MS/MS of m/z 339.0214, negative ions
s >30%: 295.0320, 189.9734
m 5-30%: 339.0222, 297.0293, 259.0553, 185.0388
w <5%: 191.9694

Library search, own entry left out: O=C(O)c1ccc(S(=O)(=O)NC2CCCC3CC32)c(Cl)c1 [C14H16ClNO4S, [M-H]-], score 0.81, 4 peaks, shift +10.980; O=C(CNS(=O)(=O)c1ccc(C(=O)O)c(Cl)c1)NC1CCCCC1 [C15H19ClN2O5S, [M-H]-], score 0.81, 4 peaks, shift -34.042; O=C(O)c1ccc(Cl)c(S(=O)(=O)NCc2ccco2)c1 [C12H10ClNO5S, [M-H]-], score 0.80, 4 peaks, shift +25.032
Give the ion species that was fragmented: [M-H]-
Which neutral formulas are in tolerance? C11H16O8S2 (0.0 ppm), C14H13ClN2O4S (+0.6 ppm), C15H8F4N2OS (-2.0 ppm), C17H6F2N2O4 (-2.6 ppm), C14H12O8S (+10.0 ppm); 132 CHNOPSFCl formulas within 10 ppm
Which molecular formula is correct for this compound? C14H13ClN2O4S
From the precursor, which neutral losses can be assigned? CO2 (carbon dioxide) to 295.0320
SMILES: CC(NS(=O)(=O)c1cc(C(=O)O)ccc1Cl)c1ccccn1
Which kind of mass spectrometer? Bruker timsTOF Pro 2
Collision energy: 20 eV
Collision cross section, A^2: 168.2
